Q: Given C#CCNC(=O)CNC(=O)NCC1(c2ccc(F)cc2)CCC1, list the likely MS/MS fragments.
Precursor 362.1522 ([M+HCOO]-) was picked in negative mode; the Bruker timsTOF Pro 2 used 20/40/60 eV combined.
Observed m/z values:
strong (>30%): 111.057 [C5H7N2O-] 261.104 [C14H14FN2O2-]
medium (5-30%): 82.031
weak (<5%): 316.146 [C17H19FN3O2-]
Ion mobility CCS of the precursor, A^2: 185.8
